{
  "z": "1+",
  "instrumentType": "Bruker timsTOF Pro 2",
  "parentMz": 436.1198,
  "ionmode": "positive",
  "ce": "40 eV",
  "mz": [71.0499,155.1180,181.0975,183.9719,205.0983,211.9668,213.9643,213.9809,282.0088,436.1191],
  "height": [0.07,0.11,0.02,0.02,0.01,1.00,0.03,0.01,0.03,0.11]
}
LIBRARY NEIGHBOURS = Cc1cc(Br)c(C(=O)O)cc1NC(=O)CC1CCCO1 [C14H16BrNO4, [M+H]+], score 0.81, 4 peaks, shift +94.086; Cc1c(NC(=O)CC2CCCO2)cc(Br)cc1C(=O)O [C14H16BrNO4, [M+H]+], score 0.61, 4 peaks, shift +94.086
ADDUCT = [M+H]+
CANDIDATE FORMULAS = C25H14FN5O2 (-1.4 ppm), C21H23Cl2N3O3 (+2.0 ppm), C17H27Cl2N5S2 (+9.3 ppm); 235 CHNOPSFCl formulas within 10 ppm
FORMULA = C21H23Cl2N3O3
PRECURSOR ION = C21H24Cl2N3O3+
FRAGMENTS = 211.9668 C9H4Cl2NO+; 155.1180 C8H15N2O+; 71.0499 C4H7O+
SMILES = O=C(c1c(-c2c(Cl)cccc2Cl)noc1CCC)N1CCC2(CC1)CNC(=O)C2
